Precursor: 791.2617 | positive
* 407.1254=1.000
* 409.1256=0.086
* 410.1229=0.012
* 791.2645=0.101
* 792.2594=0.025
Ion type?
[2M+Na]+
What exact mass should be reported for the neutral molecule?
384.1355
Which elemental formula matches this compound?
C17H24N2O6S
Precursor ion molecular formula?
C34H48N4NaO12S2+
Instrument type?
Bruker timsTOF Pro 2
Collision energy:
20 eV
Collision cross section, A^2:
281.1
